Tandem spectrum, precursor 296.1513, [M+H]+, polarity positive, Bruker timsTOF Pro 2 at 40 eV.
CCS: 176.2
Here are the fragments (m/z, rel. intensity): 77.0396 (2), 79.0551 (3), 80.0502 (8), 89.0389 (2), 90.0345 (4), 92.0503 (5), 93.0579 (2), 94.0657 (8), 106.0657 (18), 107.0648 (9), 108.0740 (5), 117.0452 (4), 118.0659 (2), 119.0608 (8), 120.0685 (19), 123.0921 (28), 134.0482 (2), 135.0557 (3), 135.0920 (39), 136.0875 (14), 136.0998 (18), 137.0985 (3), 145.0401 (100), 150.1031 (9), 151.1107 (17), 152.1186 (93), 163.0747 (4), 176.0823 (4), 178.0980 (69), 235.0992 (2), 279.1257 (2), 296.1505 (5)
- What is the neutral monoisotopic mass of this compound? 295.1433
- Candidate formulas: C16H17N5O (+2.4 ppm), C15H22ClN3O (-3.8 ppm), C8H21N7O3S (+4.6 ppm), C10H19F2N5O3 (-5.3 ppm), C13H27ClNO2P (-9.4 ppm); 21 CHNOPSFCl formulas within 10 ppm
- Suggest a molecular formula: C16H17N5O
- Top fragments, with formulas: 178.0980 C9H12N3O+, 152.1186 C8H14N3+, 145.0401 C8H5N2O+
- Proposed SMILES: C(NC(=O)c1n[nH]c2ccccc12)c1ccnc(N(C)C)c1
